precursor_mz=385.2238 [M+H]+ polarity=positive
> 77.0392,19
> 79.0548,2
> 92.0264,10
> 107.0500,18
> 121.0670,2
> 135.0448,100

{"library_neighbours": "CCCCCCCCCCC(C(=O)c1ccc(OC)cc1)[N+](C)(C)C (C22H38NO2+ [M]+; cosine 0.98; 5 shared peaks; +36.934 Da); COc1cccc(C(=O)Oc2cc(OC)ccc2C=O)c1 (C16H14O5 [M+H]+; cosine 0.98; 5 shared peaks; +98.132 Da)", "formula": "C21H28N4O3", "rdbe": "10", "smiles": "CCCCC(=O)N1CCCC(c2n[nH]cc2NC(=O)c2ccc(OC)cc2)C1", "name": "4-methoxy-N-[3-(1-pentanoylpiperidin-3-yl)-1H-pyrazol-4-yl]benzamide", "instrument": "Bruker timsTOF Pro 2", "collision_energy": "60 eV", "ccs": "196.2"}
